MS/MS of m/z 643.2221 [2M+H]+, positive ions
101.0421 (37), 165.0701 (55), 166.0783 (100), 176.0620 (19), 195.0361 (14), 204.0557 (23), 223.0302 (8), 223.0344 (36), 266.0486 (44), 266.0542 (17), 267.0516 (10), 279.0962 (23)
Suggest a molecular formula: C14H16FN5OS
Which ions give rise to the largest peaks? 101.0421 C5H9S+
Identify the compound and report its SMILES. C=C(C)CSCC(=O)Nc1cc(-n2nnnc2C)ccc1F
MS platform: Bruker timsTOF Pro 2
Energy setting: 60 eV
